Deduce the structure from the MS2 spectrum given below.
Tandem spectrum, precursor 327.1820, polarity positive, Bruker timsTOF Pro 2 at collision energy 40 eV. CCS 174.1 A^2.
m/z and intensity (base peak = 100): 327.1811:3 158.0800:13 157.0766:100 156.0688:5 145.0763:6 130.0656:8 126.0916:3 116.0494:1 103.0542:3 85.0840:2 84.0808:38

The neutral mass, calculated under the [M+H]+ assumption, is 327.1820 - 1.0073 = 326.1747 Da.
Candidates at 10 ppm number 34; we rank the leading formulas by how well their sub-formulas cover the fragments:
C18H22N4O2 +1.4 ppm, 99%
C11H19FN10O +6.1 ppm, 99%
C14H18N10 +9.6 ppm, 90%
Coverage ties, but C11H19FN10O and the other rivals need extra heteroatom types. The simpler C18H22N4O2 is right (+1.4 ppm; RDBE 10).
Sub-formulas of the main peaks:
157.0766 C10H9N2+, loss of C8H14N2O2
156.0688 C10H8N2+, loss of C8H15N2O2
145.0763 C9H9N2+, loss of C9H14N2O2
84.0808 C5H10N+, loss of C13H13N3O2
Which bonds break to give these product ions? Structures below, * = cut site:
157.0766 *Cc1nccn1-c1ccccc1
156.0688 *Cc1nccn1-c1ccccc1
145.0763 *c1nccn1-c1ccccc1
84.0808 *N1CCC(*)(C)C1
Our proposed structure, c1ccccc1-n1ccnc1CNC(=O)C1(C)CCN(C(C)=O)C1, matches the formula C18H22N4O2.
